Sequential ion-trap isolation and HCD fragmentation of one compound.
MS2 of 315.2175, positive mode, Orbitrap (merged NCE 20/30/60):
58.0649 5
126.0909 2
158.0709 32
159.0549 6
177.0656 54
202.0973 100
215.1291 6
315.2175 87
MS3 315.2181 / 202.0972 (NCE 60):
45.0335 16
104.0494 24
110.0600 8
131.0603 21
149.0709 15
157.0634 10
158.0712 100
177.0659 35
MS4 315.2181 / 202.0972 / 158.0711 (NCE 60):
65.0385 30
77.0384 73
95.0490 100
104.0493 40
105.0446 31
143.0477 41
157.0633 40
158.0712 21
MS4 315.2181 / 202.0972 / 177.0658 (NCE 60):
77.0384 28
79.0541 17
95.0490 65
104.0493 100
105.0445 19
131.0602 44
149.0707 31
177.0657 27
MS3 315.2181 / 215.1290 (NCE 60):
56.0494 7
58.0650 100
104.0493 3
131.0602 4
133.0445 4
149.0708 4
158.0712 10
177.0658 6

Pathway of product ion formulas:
C18H27N4O+, minus C7H15N gives C11H12N3O+, minus C2H4O gives C9H8N3+
C18H27N4O+, minus C6H12O gives C12H15N4+
The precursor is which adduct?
[M+H]+
Which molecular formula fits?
C18H26N4O
In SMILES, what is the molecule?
Cc1ccn2cc(C(=O)NCCN(C)C3CCCCC3)nc2c1
